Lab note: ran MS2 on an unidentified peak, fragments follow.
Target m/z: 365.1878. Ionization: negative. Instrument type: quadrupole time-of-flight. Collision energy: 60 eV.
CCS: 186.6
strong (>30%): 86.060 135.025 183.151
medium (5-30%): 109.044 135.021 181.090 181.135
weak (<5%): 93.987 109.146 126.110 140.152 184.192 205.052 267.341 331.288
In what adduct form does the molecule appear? [M+HCOO]-. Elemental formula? C18H25FN2O2. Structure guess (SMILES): CC(C)C(=O)NCC1CCCN(C(=O)Cc2cccc(F)c2)C1.
